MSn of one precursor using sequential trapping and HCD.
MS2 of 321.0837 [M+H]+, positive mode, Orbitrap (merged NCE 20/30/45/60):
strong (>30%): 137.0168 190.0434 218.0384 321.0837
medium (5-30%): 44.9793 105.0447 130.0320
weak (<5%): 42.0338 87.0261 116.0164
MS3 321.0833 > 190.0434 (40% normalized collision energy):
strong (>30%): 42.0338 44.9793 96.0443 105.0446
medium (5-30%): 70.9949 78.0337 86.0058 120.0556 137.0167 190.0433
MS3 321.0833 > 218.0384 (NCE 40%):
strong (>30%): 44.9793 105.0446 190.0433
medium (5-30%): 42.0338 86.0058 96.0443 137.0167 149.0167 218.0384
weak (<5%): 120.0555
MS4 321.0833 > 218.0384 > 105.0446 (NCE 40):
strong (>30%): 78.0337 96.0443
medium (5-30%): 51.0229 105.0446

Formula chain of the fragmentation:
C14H17N4OS2+ -(C5H9NOS)-> C9H8N3S+
C14H17N4OS2+ -(C4H9NS)-> C10H8N3OS+
Q: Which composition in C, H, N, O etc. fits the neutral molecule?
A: C14H16N4OS2
Q: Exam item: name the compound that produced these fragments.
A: N-[4-METHYL-5-(THIOMORPHOLINE-4-CARBONYL)-1,3-THIAZOL-2-YL]PYRIDIN-2-AMINE
Q: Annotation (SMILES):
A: Cc1nc(Nc2ccccn2)sc1C(=O)N1CCSCC1
